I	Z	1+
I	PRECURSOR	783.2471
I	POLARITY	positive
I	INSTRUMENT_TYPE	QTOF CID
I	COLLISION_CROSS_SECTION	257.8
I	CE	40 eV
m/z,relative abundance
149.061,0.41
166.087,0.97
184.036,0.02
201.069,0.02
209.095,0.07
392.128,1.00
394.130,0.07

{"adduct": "[2M+H]+", "formula": "C18H21N3O5S", "smiles": "CC(NC(=O)NCCc1ccc2c(c1)OCO2)c1cccc(S(N)(=O)=O)c1"}
